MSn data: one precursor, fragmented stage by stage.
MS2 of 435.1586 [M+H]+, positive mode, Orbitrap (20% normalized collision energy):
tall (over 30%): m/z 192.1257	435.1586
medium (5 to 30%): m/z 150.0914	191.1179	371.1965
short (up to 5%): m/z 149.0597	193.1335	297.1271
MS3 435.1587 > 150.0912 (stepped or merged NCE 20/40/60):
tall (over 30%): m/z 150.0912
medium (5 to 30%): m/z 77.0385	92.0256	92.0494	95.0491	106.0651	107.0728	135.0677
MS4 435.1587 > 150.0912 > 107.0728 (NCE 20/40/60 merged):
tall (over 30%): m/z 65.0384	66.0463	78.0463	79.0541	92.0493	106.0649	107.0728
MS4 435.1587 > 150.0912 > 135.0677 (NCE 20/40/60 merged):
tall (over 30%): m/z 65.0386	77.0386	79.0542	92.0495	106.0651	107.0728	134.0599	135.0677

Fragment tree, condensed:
C21H27N2O6S+ -(C12H15NO5S)-> C9H12NO+ -(C2H3O)-> C7H9N+
C21H27N2O6S+ -(C12H15NO5S)-> C9H12NO+ -(CH3)-> C8H9NO+
{"formula": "C21H26N2O6S", "smiles": "COc1cccc(N2CCN(S(=O)(=O)CCCOc3ccc4c(c3)OCO4)CC2)c1"}
